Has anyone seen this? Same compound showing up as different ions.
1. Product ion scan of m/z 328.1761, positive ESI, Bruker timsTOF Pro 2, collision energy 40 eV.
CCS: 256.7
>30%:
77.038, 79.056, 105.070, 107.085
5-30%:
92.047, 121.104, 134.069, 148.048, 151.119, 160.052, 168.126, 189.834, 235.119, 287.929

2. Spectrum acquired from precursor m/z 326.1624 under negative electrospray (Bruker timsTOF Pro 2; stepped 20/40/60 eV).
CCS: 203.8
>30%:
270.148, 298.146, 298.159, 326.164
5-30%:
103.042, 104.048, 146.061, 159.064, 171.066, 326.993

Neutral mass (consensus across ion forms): 327.1688 from 328.1761 as [M+H]+, 327.1697 from 326.1624 as [M-H]-
formula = C17H21N5O2
fragments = from the [M-H]- precursor, 298.146 C16H18N4O2-, 146.061 C9H8NO-, 103.042 C7H5N-
smiles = O=C(CC1CCC2(CCC2)CO1)Nc1cccc(-c2nnn[nH]2)c1
